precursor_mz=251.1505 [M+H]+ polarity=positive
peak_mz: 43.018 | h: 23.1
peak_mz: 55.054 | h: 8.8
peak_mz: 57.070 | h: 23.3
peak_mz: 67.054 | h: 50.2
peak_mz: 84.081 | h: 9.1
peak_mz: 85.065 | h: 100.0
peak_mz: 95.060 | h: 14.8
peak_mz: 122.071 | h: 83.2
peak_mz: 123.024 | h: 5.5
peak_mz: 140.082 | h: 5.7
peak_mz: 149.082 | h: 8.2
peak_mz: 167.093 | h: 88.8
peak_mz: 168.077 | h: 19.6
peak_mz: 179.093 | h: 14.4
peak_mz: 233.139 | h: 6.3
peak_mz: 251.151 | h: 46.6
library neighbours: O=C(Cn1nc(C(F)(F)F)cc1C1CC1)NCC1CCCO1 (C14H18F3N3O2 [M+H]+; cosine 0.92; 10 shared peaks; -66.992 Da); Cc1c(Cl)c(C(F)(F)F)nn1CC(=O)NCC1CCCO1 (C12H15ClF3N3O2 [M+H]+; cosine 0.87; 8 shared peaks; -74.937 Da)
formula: C12H18N4O2
precursor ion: C12H19N4O2+
fragments: 167.093 C7H11N4O+; 122.071 C6H8N3+; 85.065 C5H9O+
diagnostic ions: 57.070 = butyl cation
smiles: c1(C)cc(C(=O)NCC2CCCO2)nc(NC)n1
instrument: Orbitrap ID-X
collision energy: 30% (normalized)
